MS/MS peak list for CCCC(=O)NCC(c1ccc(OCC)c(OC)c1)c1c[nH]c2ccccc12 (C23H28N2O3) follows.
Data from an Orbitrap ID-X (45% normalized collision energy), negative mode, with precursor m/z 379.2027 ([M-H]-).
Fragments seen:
250.0863 100
236.0705 23
235.0627 43
86.0603 29
41.9979 5
